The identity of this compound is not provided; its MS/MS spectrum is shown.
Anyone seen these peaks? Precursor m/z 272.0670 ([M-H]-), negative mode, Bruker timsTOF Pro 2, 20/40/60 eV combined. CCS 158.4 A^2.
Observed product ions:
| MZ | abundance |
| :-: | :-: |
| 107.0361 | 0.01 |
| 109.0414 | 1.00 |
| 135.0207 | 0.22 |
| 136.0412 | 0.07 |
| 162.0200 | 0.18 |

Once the [M-H]- adduct is accounted for, M = 272.0670 + 1.0073 = 273.0743 Da.
Accurate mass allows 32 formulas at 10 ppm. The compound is C13H11N3O4 (-2.5 ppm, 10 rings plus double bonds).
Assign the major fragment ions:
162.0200 C8H4NO3-, loss of C5H6N2O
136.0412 C7H6NO2-, loss of C6H4N2O2
135.0207 C6H3N2O2-, loss of C7H7NO2
109.0414 C5H5N2O-, loss of C8H5NO3
Give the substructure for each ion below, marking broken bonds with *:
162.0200 *C(=O)Cc1ccccc1[N+](=O)[O-]
136.0412 *Cc1ccccc1[N+](=O)[O-]
135.0207 *C(=O)Nc1ncccc1O
109.0414 *Nc1ncccc1O
The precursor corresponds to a C13H11N3O4 species with structure c1cccc(CC(=O)Nc2ncccc2O)c1[N+](=O)[O-].
